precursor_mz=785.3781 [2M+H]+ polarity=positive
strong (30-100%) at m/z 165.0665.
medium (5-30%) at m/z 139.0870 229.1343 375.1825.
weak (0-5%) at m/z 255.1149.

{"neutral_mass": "392.1848", "formula": "C22H24N4O3", "precursor_ion": "C44H49N8O6+", "fragments": "375.1825 C22H23N4O2+, 165.0665 C8H9N2O2+, 139.0870 C7H11N2O+", "groups": "amide, benzene ring, pyridine, pyrazole", "smiles": "CCn1ccc(=O)c(NC(=O)C2CCOC2c2cnn(Cc3ccccc3)c2)c1", "instrument": "Bruker timsTOF Pro 2", "collision_energy": "60 eV", "ccs": "279.4"}
